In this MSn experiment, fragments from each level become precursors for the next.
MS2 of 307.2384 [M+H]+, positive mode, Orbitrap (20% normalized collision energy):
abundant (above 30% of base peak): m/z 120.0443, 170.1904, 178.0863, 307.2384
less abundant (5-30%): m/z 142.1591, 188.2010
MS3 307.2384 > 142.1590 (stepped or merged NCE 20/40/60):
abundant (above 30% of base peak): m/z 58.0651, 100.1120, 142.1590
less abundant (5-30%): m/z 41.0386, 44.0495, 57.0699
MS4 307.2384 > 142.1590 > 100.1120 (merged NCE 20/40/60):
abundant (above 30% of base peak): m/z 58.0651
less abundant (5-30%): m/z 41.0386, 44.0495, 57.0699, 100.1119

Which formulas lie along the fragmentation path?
C18H31N2O2+ -(C9H11NO2)-> C9H20N+ -(C3H6)-> C6H14N+
1. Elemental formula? C18H30N2O2
2. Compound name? butacaine
3. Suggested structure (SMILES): Nc1ccc(C(=O)OCCCN(CCCC)CCCC)cc1
